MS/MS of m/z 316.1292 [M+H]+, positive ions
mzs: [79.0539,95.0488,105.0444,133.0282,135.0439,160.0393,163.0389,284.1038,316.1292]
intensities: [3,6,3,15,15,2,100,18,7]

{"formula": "C16H17N3O4", "name": "methyl 2-[2-(3-methyl-1,2,4-oxadiazol-5-yl)pyrrolidine-1-carbonyl]benzoate", "smiles": "COC(=O)c1ccccc1C(=O)N1CCCC1c1nc(C)no1", "instrument": "Orbitrap ID-X", "collision_energy": "stepped or merged NCE 15/20/60"}
